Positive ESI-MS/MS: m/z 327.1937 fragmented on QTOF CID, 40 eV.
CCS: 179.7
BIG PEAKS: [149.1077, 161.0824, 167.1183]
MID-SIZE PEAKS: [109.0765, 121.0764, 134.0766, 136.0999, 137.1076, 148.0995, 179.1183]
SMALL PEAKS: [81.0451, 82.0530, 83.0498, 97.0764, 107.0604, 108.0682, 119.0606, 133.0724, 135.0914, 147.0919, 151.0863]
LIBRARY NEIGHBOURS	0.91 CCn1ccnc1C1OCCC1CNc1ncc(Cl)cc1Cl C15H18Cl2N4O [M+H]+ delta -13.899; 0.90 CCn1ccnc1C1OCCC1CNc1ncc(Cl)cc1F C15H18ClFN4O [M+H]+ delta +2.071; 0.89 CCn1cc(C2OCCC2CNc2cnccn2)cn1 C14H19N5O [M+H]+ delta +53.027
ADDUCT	[M+H]+
FORMULA	C17H22N6O
RDBE	10
SMILES	CCn1ccnc1C1OCCC1CNc1nnc(C)c(C)c1C#N
